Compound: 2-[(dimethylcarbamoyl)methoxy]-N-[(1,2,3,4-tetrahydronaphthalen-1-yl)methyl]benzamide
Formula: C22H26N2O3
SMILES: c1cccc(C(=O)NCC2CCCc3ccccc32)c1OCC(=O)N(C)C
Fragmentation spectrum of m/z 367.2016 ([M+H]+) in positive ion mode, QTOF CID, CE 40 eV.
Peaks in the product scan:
**above 30% of base peak** 86.0602 / 135.0447 / 145.1020 / 178.0871 / 206.0818
**5-30%** 117.0699 / 150.0921 / 294.1494
Ion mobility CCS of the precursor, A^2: 191.2
